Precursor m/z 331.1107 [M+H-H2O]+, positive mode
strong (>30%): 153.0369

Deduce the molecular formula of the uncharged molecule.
C17H20N2O4S
Write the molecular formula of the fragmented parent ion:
C17H19N2O3S+
To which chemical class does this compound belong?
Thiophene carboxylic acids and derivatives
Structure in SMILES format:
CCc1c(C(=O)NNC(=O)C2C3C=CC(C3)C2C(=O)O)csc1C
Which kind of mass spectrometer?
Orbitrap ID-X
Collision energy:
20% (normalized)
